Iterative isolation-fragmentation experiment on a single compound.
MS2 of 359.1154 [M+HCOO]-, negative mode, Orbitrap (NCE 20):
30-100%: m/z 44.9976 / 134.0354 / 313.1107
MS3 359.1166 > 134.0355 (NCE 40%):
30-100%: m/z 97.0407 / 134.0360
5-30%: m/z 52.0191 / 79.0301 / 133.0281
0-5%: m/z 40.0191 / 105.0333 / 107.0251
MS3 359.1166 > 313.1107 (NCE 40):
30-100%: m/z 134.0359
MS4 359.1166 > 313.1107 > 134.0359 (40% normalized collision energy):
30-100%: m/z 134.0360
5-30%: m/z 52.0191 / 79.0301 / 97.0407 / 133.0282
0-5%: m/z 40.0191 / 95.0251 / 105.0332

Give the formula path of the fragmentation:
C17H16FN4O4- -(C11H12FNO3)-> C6H4N3O-
C17H16FN4O4- -(CH2O2)-> C16H14FN4O2- -(C10H10FNO)-> C6H4N3O-
- State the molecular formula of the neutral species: C16H15FN4O2
- Which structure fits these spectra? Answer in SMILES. O=C(CCn1ccn2nccc2c1=O)NCc1ccc(F)cc1
